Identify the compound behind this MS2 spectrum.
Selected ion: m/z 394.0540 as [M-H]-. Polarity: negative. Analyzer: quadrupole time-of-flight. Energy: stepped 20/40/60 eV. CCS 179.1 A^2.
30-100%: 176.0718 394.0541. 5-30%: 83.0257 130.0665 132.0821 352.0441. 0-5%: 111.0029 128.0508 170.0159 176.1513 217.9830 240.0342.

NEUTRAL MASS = 395.0610
PRECURSOR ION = C16H16N3O5S2-
FRAGMENTS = 352.0441 C14H14N3O4S2-, 240.0342 C10H10NO4S-, 176.0718 C10H10NO2-, 132.0821 C9H10N-, 130.0665 C9H8N-, 128.0508 C9H6N-, 111.0029 C4H3N2S-
NEUTRAL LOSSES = C2H2O (ketene) to 352.0441
FORMULA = C16H17N3O5S2
RDBE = 10
GROUPS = carboxylic acid; amide; aniline nitrogen; sulfonamide; benzene ring; thiazole
SMILES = CC(=O)Nc1nc(C)c(S(=O)(=O)N2CCCc3cc(C(=O)O)ccc32)s1
